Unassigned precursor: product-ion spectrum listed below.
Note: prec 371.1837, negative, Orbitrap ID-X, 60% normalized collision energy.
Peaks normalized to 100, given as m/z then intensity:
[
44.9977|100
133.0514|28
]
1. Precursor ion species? [M+HCOO]-
2. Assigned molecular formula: C17H22N6O
3. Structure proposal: Cc1nnc2ccc(NCC(c3ccco3)N3CCCCC3)nn12
